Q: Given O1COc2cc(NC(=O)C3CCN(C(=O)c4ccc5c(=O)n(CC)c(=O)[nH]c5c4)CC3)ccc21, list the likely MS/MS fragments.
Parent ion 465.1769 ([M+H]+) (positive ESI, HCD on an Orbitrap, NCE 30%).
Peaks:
strong (>30%): 217.061 [C11H9N2O3+] 300.134 [C16H18N3O3+]
medium (5-30%): 138.055 [C7H8NO2+] 188.071 [C11H10NO2+] 203.081 [C11H11N2O2+] 328.129 [C17H18N3O4+]
weak (<5%): 258.087 [C13H12N3O3+]
